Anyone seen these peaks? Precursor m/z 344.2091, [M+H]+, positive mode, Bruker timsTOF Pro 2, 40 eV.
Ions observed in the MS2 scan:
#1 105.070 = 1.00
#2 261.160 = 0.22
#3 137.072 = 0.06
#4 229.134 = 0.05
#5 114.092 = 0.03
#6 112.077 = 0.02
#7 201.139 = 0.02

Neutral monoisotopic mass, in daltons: 343.2008. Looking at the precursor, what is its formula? C18H26N5O2+. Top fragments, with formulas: 261.160 C15H21N2O2+; 229.134 C14H17N2O+; 137.072 C7H9N2O+; 105.070 C8H9+. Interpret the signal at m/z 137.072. C7H9N2O+. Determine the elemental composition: C18H25N5O2. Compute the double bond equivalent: 9. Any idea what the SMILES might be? COC1CC(c2nncn2C)N(CC(=O)NCc2ccccc2C)C1.
